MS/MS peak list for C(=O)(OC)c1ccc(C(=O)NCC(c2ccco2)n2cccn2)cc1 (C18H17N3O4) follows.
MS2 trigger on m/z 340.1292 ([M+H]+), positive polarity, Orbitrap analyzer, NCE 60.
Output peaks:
strong (>30%): 163.0386
medium (5-30%): 103.0174 135.0436 153.0541
weak (<5%): 111.0435
